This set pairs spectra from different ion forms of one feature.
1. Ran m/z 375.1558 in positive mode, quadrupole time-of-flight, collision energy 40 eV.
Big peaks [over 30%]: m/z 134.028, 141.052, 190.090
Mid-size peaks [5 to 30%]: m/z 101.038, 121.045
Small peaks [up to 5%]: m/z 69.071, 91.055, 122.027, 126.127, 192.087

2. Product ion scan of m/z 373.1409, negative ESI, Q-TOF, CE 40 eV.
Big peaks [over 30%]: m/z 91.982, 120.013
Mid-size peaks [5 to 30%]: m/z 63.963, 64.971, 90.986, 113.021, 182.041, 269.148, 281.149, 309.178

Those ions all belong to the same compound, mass 374.1485 from 375.1558 as [M+H]+; 374.1482 from 373.1409 as [M-H]-.
1. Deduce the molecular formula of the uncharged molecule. C17H24F2N2O3S
2. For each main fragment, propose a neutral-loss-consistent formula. from the [M-H]- precursor, 269.148 C14H19F2N2O-; 120.013 C3H6NO2S-; 113.021 C6H3F2-; 91.982 CH2NO2S-; 63.963 O2S-
3. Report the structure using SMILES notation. CCCCC(C(=O)NC(C)c1ccc(F)c(F)c1)N1CCCS1(=O)=O
